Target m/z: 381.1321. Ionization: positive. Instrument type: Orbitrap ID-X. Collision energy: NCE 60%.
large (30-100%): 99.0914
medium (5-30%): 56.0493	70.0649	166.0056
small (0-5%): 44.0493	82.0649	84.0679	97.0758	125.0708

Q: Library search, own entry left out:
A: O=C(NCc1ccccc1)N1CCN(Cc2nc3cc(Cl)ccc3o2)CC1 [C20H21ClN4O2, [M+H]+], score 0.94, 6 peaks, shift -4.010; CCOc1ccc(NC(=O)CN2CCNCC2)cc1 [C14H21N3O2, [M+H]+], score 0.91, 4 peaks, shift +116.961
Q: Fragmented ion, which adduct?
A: [M+H]+
Q: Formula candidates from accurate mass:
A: C17H21ClN4O4 (-0.8 ppm), C9H23Cl2FN8O3 (-1.6 ppm), C22H20O6 (-3.1 ppm); 71 CHNOPSFCl formulas within 5 ppm
Q: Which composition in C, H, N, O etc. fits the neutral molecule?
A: C17H21ClN4O4
Q: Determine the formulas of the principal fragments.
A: 166.0056 C8H5ClNO+; 99.0914 C5H11N2+; 70.0649 C4H8N+; 56.0493 C3H6N+; 44.0493 C2H6N+
Q: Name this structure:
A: ETHYL 2-({4-[(6-CHLORO-1,3-BENZOXAZOL-2-YL)METHYL]PIPERAZINE-1-CARBONYL}AMINO)ACETATE
Q: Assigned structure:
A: N(CC(=O)OCC)C(=O)N1CCN(Cc2nc3ccc(Cl)cc3o2)CC1
